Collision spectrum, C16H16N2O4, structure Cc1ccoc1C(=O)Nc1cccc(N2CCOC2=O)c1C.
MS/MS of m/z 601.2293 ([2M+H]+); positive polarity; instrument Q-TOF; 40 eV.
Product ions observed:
83.051:2[C5H7O+] 109.028:3[C6H5O2+] 138.045:2 219.077:42[C11H11N2O3+] 301.119:100[C16H17N2O4+]
Ion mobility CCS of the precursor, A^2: 235.0
